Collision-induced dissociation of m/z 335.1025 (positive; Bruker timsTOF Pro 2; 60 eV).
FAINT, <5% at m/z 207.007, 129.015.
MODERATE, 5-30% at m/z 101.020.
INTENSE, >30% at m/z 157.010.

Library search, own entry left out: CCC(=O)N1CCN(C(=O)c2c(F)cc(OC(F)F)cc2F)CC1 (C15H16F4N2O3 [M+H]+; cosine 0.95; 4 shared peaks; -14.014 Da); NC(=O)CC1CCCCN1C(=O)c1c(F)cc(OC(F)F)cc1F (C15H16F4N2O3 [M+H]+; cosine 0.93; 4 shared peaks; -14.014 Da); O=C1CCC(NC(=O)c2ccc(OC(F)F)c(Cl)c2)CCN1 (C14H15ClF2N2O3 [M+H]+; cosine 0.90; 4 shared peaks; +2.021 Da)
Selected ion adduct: [M+H]+
What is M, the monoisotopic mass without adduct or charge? 334.0941
So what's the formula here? C14H14F4N2O3
Moieties: amide, lactam, benzene ring, aryl fluoride
Structure, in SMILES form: O=C1CCCC(CNC(=O)c2c(F)cc(OC(F)F)cc2F)N1
